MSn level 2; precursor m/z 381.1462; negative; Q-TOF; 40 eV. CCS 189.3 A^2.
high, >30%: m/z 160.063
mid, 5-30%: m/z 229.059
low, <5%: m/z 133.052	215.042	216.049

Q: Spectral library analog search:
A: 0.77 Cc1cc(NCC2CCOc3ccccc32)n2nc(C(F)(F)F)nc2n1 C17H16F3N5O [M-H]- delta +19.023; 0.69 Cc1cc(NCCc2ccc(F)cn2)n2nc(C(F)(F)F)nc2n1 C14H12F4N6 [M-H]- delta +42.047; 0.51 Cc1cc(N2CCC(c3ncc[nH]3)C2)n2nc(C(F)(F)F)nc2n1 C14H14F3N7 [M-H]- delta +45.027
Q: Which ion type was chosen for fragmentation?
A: [M-H]-
Q: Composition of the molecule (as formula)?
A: C17H18F4N6
Q: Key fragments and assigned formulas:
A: 160.063 C7H6N5-; 133.052 C6H5N4-
Q: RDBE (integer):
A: 10
Q: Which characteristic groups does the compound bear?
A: tertiary amine, benzene ring, pyrimidine, trifluoromethyl, aryl fluoride
Q: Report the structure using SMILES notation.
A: Cc1cc(NCC(c2ccc(F)cc2)N(C)C)n2nc(C(F)(F)F)nc2n1
